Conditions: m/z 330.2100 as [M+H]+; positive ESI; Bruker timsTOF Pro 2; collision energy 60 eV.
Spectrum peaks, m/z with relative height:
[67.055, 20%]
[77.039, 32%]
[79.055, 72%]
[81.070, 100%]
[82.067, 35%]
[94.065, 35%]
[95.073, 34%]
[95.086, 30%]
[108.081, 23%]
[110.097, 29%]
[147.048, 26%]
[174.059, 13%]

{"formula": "C17H31NO3S", "smiles": "O=S1(=O)CCC(O)(CN2CCCC2CCC2CCCC2)CC1", "name": "4-{[2-(2-cyclopentylethyl)pyrrolidin-1-yl]methyl}-4-hydroxy-1lambda6-thiane-1,1-dione"}
